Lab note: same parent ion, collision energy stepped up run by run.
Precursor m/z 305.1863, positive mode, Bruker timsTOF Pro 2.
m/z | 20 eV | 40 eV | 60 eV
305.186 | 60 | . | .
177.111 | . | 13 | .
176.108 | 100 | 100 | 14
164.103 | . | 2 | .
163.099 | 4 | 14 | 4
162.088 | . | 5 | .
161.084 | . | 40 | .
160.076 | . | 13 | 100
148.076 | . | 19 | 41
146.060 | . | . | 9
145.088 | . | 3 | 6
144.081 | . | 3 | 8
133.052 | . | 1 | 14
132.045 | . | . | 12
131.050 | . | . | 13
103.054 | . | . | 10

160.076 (C10H10NO+) becomes the base peak at high energy, while 176.108 (C11H14NO+) holds that role at low energy.
Adduct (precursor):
[M+H]+
Top-ranked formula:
C17H24N2O3
Annotated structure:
COc1cccc2c1N(CC(=O)N1CCOC(C)C1)CCC2
